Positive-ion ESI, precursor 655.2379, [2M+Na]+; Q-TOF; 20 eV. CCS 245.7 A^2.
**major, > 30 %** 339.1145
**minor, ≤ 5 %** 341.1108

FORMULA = C17H20N2O2S
